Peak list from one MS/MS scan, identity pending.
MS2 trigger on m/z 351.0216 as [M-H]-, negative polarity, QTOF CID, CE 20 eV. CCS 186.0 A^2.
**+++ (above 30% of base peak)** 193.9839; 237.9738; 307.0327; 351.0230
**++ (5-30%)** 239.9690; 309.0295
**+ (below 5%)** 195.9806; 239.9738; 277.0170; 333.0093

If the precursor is [M-H]-, then M = 351.0216 + 1.0073 = 352.0289 Da.
150 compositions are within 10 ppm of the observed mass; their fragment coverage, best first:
C10H10F2N4O6S -0.1 ppm, 96%
C13H7ClF2N6O2 +0.5 ppm, 96%
C8H12F4N4O3S2 +0.5 ppm, 96%
C15H13ClN2O4S +1.2 ppm, 96%
No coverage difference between C15H13ClN2O4S and C10H10F2N4O6S was observed; formula = C15H13ClN2O4S (+1.2 ppm, RDBE 10).
Candidate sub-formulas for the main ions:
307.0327 C14H12ClN2O2S-, loss of carbon dioxide (CO2)
193.9839 C9H5ClNS-, loss of C6H7NO4
Answer: C15H13ClN2O4S, n1c(C(=O)N2CCOCC2C(=O)O)csc1-c1cccc(Cl)c1
